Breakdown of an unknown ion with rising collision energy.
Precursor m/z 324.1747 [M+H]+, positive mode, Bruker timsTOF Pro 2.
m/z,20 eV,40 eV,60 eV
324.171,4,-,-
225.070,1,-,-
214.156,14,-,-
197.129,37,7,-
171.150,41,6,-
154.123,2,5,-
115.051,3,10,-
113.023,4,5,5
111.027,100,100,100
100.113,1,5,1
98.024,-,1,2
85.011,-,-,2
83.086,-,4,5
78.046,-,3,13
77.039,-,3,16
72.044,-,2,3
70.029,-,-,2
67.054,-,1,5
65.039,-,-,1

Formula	C16H25N3O2S
Smiles	Cc1ccc(CNC(=O)NCCC(=O)NC2CCCCC2)s1
